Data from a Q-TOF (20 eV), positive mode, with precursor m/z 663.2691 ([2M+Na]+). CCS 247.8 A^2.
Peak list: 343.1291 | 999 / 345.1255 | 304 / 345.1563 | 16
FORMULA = C16H21ClN4O
FRAGMENTS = 343.1291 C16H21ClN4NaO+
